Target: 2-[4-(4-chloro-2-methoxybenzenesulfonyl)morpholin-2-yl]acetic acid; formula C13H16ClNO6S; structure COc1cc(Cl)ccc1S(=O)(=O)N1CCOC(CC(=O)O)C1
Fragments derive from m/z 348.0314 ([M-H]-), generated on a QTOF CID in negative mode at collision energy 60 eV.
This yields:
strong (>30%): 140.999 141.984 219.984 [C7H7ClNO3S-] 125.988 126.996 [C6H4ClO-] 111.001 [C6H4Cl-] 77.965 [NO2S-]
medium (5-30%): 187.958 [C6H3ClNO2S-]
Ion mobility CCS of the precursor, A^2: 174.2
